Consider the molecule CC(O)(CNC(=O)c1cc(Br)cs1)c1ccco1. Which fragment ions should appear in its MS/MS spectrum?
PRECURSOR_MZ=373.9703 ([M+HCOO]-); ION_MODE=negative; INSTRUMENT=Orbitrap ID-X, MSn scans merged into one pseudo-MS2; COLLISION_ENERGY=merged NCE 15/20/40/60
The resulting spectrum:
high [> 30 %] at m/z 41.9983 [CNO-] / 78.9188 [Br-] / 160.9064 [C4H2BrS-] / 166.0506 [C8H8NO3-] / 327.9639 [C12H11BrNO3S-].
mid [5–30 %] at m/z 98.0246 [C4H4NO2-] / 259.9381 [C8H7BrNO2S-].
low [≤ 5 %] at m/z 44.9977 / 67.0188 [C4H3O-] / 70.0296 [C3H4NO-].
